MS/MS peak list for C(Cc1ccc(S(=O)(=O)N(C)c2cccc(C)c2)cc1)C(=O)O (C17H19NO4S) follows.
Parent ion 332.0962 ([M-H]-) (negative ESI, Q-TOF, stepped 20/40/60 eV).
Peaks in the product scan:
332.0965 / 1000 = C17H18NO4S-, 168.0250 / 851 = C8H8O2S-, 167.0172 / 810 = C8H7O2S-, 120.0825 / 378 = C8H10N-, 139.9942 / 238 = C6H4O2S-, 288.1067 / 212 = C16H18NO2S-, 103.0559 / 212 = C8H7-, 184.0441 / 131 = C8H10NO2S-, 119.0506 / 98 = C8H7O-, 148.0525 / 62 = C9H8O2-, 76.0324 / 56 = C6H4-, 224.1446 / 37
